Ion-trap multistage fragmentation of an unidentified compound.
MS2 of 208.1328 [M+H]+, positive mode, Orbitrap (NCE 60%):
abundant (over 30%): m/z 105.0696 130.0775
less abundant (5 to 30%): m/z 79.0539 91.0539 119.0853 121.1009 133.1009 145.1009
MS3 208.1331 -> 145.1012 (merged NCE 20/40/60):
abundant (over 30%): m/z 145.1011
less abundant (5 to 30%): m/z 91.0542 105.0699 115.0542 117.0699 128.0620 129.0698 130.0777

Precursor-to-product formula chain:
C12H18NO2+ -(CH5NO2)-> C11H13+
- Assigned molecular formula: C12H17NO2
- Which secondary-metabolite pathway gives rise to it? Amino acids and Peptides; Small peptides
- Identify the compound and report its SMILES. Cc1cc(C)c(CC(N)C(=O)O)c(C)c1
- Known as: 2-Amino-3-(2,4,6-trimethylphenyl)propanoic acid
